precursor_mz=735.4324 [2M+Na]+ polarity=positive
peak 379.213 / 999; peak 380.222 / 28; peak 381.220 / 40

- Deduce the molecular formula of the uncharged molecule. C20H28N4O2
- Instrument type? Bruker timsTOF Pro 2
- Which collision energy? 20/40/60 eV combined
- Collision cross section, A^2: 273.4
